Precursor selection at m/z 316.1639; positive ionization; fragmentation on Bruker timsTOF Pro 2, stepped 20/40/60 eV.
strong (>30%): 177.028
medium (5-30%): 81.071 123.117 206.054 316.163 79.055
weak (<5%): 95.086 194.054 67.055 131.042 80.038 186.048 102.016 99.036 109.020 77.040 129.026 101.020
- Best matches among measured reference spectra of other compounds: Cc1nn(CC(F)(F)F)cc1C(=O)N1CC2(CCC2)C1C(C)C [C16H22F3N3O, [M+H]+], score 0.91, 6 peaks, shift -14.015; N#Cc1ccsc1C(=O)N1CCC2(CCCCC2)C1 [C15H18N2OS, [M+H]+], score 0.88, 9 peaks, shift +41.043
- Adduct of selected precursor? [M+H]+
- Formula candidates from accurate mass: C10H26FN5OS2 (+1.1 ppm), C15H20F3N3O (+2.5 ppm), C13H25F3NO2P (-2.8 ppm), C9H22FN5O6 (+3.8 ppm), C15H23F2N3S (-4.6 ppm); 31 CHNOPSFCl formulas within 10 ppm
- Proposed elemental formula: C15H20F3N3O
- Proposed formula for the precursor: C15H21F3N3O+
- What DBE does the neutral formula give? 6
- Elucidated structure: CC(C)C1N(C(=O)c2cc(C(F)(F)F)nn2C)CC12CCC2
- Proposed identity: 2-[1-methyl-3-(trifluoromethyl)-1H-pyrazole-5-carbonyl]-1-(propan-2-yl)-2-azaspiro[3.3]heptane
